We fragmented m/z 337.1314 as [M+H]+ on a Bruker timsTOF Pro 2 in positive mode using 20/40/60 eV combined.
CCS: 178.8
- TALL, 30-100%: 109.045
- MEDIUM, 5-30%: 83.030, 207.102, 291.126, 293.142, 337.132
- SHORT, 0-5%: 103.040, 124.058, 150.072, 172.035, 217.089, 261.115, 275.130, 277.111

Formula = C15H17FN4O4
Groups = carboxylic acid; amide; methoxy; benzene ring; aryl fluoride
Smiles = COC(C)(C(=O)O)C(=O)Nc1nnn(Cc2ccccc2F)c1C
